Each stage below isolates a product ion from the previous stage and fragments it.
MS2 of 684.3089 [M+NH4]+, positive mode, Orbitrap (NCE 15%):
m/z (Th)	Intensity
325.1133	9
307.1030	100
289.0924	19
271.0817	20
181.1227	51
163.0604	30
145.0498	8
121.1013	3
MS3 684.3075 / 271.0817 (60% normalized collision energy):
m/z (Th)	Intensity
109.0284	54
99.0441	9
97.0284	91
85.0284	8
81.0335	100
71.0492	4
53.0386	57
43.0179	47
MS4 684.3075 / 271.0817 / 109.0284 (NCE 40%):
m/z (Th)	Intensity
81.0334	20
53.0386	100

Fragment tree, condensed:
C29H50NO17+, minus C17H35NO10 gives C12H15O7+, minus C6H10O5 gives C6H5O2+
Formula	C29H46O17
Class	Saccharolipids
Smiles	C=CC(C)(CCC=C(C)C(=O)OC)OC1OC(COC(=O)CC(C)(O)CC(=O)O)C(OC2OC(CO)C(O)C(O)C2O)C(O)C1O
